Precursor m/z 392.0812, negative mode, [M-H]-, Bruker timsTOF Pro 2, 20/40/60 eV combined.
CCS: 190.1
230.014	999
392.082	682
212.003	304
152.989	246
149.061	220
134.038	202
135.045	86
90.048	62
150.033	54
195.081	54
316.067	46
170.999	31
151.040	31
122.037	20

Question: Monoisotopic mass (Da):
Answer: 393.0882
Question: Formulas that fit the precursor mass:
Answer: C18H19NO7S (+0.6 ppm), C12H25Cl2N3O5S (-1.8 ppm), C19H20FNO3S2 (+4.1 ppm), C20H13F2N5S (+6.4 ppm), C17H12ClN9O (+8.0 ppm); 169 CHNOPSFCl formulas within 10 ppm
Question: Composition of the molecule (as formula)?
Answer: C18H19NO7S
Question: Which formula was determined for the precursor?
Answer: C18H18NO7S-
Question: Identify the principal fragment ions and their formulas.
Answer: 230.014 C8H8NO5S-; 212.003 C8H6NO4S-; 149.061 C9H9O2-; 135.045 C8H7O2-; 134.038 C8H6O2-
Question: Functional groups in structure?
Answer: carboxylic acid; ester; methoxy; sulfonamide; benzene ring
Question: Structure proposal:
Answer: COC(=O)c1ccc(OC)c(S(=O)(=O)NCCc2ccc(C(=O)O)cc2)c1
